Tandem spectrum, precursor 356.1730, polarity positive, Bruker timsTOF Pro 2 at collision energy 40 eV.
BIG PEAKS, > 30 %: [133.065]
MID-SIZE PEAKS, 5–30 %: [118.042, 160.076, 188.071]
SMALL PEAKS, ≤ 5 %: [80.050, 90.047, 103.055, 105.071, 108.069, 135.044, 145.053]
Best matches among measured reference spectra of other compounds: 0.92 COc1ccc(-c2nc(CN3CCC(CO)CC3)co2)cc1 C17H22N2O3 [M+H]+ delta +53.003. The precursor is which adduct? [M+H]+. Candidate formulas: C12H23F2N5O5 (-2.8 ppm), C18H21N5O3 (+3.6 ppm), C13H27FN3O5P (-4.3 ppm), C15H25ClF3N3O (+5.3 ppm); 46 CHNOPSFCl formulas within 10 ppm. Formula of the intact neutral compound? C18H21N5O3. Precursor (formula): C18H22N5O3+. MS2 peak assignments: 188.071 C11H10NO2+, 160.076 C10H10NO+. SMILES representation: COc1ccc(-c2nc(CN3CC(OC)C(c4c[nH]nn4)C3)co2)cc1.
